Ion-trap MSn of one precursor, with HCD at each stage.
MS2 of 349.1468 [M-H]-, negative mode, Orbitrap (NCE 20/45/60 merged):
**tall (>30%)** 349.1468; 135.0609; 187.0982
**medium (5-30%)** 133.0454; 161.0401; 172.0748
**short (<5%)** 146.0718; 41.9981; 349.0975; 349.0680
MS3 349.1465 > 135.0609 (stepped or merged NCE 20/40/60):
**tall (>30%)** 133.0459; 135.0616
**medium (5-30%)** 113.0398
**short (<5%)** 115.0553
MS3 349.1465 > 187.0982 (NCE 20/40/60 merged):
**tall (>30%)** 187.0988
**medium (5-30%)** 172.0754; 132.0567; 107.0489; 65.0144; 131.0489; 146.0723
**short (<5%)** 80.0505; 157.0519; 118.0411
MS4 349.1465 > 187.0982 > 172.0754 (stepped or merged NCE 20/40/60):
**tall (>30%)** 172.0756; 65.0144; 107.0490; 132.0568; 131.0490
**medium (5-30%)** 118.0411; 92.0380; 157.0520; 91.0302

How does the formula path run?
C20H18FN4O- -(C11H10N4O)-> C9H8F-
C20H18FN4O- -(C10H7FO)-> C10H11N4- -(CH3)-> C9H8N4-
{"formula": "C20H19FN4O", "smiles": "Cc1cc(C)n(-c2ccc(NC(=O)C3CC3c3ccc(F)cc3)cn2)n1"}
